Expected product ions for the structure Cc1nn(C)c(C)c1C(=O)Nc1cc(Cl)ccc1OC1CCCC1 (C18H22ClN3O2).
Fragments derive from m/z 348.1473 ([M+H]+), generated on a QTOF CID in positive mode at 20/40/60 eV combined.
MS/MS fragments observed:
```
109.076 ; intensité 3 <C6H9N2+>
110.084 ; intensité 4 <C6H10N2+>
111.092 ; intensité 32 <C6H11N2+>
114.011 ; intensité 7 <C5H5ClN+>
137.071 ; intensité 27 <C7H9N2O+>
142.006 ; intensité 6 <C6H5ClNO+>
166.006 ; intensité 3 <C8H5ClNO+>
170.001 ; intensité 2 <C7H5ClNO2+>
227.082 ; intensité 7 <C13H11N2O2+>
262.075 ; intensité 16 <C13H13ClN3O+>
279.077 ; intensité 5 <C13H14ClN3O2+>
280.085 ; intensité 20 <C13H15ClN3O2+>
348.148 ; intensité 100 <C18H23ClN3O2+>
```
Collision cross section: 189.2
